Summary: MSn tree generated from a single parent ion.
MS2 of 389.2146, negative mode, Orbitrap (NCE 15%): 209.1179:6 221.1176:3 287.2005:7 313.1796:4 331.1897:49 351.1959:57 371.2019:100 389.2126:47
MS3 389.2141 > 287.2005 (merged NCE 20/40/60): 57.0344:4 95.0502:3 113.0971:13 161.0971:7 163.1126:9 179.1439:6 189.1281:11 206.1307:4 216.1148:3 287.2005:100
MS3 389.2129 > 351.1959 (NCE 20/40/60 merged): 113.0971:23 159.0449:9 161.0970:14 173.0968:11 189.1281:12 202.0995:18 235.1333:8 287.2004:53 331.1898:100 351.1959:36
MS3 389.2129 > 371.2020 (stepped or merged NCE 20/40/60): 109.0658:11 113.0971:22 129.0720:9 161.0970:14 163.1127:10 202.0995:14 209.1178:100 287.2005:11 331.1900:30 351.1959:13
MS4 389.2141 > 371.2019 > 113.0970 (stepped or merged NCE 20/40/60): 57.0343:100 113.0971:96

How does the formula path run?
C20H31F2O5- -(FH3O)-> C20H28FO4-
C20H31F2O5- -(H2O)-> C20H29F2O4- -(C13H16F2O3)-> C7H13O-
ADDUCT	[M-H]-
FORMULA	C20H32F2O5
CLASS	Lipids and lipid-like molecules > Fatty Acyls > Eicosanoids
SMILES	CCCCC(F)(F)C1(O)CCC2C(CC(=O)C2CCCCCCC(=O)O)O1
NAME	Lubiprostone
